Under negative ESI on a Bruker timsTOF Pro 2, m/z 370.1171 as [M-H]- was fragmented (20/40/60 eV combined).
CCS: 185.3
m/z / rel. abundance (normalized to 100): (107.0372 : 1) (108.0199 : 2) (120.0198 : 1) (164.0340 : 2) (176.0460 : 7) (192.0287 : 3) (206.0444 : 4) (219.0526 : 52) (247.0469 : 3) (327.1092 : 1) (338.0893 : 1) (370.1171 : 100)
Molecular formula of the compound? C17H17N5O5. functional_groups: amide; phenol; methoxy; benzene ring; pyrimidine. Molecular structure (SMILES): COc1ccccc1NC(=O)CCc1nc2c(=O)[nH]c(=O)n(C)c2nc1O.
